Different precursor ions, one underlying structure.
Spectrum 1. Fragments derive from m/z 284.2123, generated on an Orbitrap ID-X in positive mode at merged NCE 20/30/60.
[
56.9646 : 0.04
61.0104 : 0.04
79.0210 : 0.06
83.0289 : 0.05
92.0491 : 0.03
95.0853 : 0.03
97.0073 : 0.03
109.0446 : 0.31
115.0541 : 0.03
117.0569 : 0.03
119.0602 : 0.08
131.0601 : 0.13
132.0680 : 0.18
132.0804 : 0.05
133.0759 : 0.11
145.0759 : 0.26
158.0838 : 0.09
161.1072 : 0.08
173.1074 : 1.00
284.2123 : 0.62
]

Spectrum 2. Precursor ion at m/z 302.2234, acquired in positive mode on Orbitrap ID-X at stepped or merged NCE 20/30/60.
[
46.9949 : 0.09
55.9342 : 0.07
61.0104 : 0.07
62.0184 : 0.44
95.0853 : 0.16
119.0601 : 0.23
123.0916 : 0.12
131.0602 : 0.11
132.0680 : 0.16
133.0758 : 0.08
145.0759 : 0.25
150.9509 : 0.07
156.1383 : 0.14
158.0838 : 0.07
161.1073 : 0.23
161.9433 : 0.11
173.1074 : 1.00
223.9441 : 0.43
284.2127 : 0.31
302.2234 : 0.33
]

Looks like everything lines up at 301.2156 from 284.2123 as [M+H-H2O]+; 301.2161 from 302.2234 as [M+H]+ neutral.
Q: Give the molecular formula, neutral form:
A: C18H27N3O
Q: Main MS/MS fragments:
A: from the [M+H]+ precursor, 284.2127 C18H26N3+; 173.1074 C11H13N2+; 161.1073 C10H13N2+; 145.0759 C9H9N2+; 119.0601 C7H7N2+
Q: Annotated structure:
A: CCCn1c(CNCC2(O)CCCCC2)nc2ccccc21
